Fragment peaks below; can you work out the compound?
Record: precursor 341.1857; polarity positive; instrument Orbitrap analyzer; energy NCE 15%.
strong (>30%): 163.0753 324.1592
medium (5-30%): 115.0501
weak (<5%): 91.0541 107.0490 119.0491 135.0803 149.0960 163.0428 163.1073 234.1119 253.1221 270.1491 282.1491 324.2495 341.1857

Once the [M+H]+ adduct is accounted for, M = 341.1857 - 1.0073 = 340.1784 Da.
Candidate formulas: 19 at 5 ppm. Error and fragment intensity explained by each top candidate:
C20H24N2O3 -0.8 ppm, 99%
C14H25N6O2P +2.2 ppm, 59%
C13H21FN8O2 +3.7 ppm, 59%
C17H25FN2O4 -4.2 ppm, 60%
Fragment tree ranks C20H24N2O3 first (-0.8 ppm, RDBE 10).
So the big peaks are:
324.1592 C20H22NO3+, loss of ammonia (H3N)
163.0753 C10H11O2+, loss of C10H14N2O
135.0803 C9H11O+, loss of C11H14N2O2
119.0491 C8H7O+, loss of C12H18N2O2
115.0501 C4H7N2O2+, loss of C16H18O
Structural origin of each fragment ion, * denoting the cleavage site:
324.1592 *C(=O)CCN(Cc1ccccc1)C(=O)c1ccccc1OCCC
163.0753 *C(=O)c1ccccc1OCCC
135.0803 *c1ccccc1OCCC
119.0491 *CCOc1ccccc1*
The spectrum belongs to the C20H24N2O3 compound CCCOc1ccccc1C(=O)N(CCC(N)=O)Cc1ccccc1.
